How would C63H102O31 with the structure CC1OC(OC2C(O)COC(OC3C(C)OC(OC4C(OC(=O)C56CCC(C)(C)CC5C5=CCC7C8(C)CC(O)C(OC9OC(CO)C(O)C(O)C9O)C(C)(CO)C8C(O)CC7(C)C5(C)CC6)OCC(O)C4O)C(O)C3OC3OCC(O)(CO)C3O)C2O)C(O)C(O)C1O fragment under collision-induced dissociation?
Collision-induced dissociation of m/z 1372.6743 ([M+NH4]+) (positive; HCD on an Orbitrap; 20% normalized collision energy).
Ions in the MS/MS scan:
{"Mz": [111.0439, 243.0862, 279.1080, 293.1236, 433.3094, 439.3233, 451.3216, 469.3316], "I": [385, 277, 1000, 442, 257, 301, 567, 949]}
